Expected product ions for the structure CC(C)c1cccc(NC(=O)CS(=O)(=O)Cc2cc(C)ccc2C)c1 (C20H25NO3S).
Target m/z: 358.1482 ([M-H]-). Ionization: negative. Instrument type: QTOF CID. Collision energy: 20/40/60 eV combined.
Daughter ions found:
63.963:202 78.987:999 103.957:59 134.098:35 174.093:179 197.064:50 223.044:94 239.062:149 358.149:370
